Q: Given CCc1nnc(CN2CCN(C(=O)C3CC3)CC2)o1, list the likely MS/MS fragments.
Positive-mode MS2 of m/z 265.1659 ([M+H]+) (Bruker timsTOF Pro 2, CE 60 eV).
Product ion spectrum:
68.0494:4[C4H6N+] 68.0510:4[C4H6N+] 69.0339:67[C4H5O+] 70.0654:41[C4H8N+] 72.0807:4[C4H10N+] 80.0492:4[C5H6N+] 82.0655:13[C5H8N+] 83.0603:7[C4H7N2+] 84.0679:22[C4H8N2+] 86.0566:2 91.0511:3 97.0750:2[C5H9N2+] 99.0926:100[C5H11N2+] 110.0964:3[C7H12N+] 112.0750:5[C6H10NO+]
